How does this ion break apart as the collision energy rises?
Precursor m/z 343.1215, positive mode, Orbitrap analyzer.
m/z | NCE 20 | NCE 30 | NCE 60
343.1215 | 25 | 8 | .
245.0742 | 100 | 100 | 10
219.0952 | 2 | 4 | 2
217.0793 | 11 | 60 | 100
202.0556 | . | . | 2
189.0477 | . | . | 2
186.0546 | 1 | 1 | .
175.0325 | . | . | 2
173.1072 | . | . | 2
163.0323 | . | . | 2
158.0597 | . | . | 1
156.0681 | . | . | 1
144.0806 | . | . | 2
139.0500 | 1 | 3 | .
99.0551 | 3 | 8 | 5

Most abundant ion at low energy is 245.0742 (C13H13N2OS+); at high energy it is 217.0793 (C12H13N2S+).
Adduct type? [M+H]+. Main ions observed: 245.0742 C13H13N2OS+; 217.0793 C12H13N2S+. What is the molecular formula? C17H18N4O2S. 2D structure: Cc1cc(NC(=O)CSc2nc3c(cc2C#N)CCCCC3)no1.
